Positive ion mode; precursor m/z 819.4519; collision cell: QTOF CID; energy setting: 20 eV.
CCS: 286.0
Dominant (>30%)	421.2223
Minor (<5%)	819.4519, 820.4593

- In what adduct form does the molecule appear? [2M+Na]+
- Best-fit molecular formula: C22H30N4O3
- Elemental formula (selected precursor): C44H60N8NaO6+
